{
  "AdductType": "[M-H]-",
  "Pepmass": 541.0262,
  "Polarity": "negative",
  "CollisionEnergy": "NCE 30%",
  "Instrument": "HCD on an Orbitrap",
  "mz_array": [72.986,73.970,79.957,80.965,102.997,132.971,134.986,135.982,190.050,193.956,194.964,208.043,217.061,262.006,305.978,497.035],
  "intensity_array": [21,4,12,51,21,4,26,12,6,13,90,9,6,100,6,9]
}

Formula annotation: C18H18N6O8S3. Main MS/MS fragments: 497.035 C17H17N6O6S3-, 208.043 C10H10NO2S-, 80.965 HO3S-, 79.957 O3S-. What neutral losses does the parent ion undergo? CO2 (carbon dioxide) to 497.035. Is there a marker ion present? 79.957 = SO3 radical anion. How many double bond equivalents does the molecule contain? 13. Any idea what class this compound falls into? Organoheterocyclic compounds > Lactams > Beta lactams. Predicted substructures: carboxylic acid; amide; lactam; alcohol; sulfonic acid; thioether; benzene ring. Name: Cefonicid. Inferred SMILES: C(=O)(O)C1=C(CSc2nnnn2CS(=O)(=O)O)CSC2C(NC(=O)C(O)c3ccccc3)C(=O)N12.
